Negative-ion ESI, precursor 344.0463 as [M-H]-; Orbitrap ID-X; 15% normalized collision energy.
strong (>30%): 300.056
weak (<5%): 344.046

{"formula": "C15H17Cl2NO4", "neutral_losses": "CO2 (carbon dioxide) to 300.056", "smiles": "CC(C)(C)OC(=O)N1CCc2c(cc(Cl)c(C(=O)O)c2Cl)C1"}
